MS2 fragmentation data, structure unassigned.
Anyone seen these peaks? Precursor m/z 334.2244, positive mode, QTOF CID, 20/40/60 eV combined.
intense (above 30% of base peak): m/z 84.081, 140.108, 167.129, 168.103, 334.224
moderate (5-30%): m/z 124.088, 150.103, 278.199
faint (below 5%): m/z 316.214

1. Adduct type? [M+H]+
2. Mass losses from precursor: H2O (water) to 316.214
3. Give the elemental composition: C17H27N5O2
4. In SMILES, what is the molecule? CCC(=O)N1CCCCC1C(=O)NC(C)c1nnc2n1CCCC2
